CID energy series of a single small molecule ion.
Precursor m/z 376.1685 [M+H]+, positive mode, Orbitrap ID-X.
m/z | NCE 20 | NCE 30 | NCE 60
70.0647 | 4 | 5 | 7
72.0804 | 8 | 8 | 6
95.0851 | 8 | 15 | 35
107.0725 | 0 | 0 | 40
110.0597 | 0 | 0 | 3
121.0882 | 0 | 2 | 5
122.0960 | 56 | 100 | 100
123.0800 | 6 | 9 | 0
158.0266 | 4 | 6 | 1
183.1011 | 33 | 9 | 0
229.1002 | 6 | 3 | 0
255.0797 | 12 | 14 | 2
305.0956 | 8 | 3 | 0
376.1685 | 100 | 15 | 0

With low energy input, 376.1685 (C19H26N3O3S+) is the prominent product ion; with high energy input, 122.0960 (C8H12N+) is.
Fragments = 255.0797 C11H15N2O3S+, 122.0960 C8H12N+, 107.0725 C7H9N+
Formula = C19H25N3O3S
Smiles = Cc1cccc(NC(=O)c2[nH]c(C)c(S(=O)(=O)N3CCCC3)c2C)c1C
Name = N-(2,3-DIMETHYLPHENYL)-3,5-DIMETHYL-4-(PYRROLIDINE-1-SULFONYL)-1H-PYRROLE-2-CARBOXAMIDE
